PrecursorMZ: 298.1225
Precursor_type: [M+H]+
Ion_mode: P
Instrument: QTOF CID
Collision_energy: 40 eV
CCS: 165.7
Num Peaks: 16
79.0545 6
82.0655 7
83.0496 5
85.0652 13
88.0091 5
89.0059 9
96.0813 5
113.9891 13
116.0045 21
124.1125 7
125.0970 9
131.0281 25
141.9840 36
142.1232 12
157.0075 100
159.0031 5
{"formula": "C13H19N3O3S", "smiles": "COc1cnc(NC(=O)NC2(C3CCCCO3)CC2)s1"}
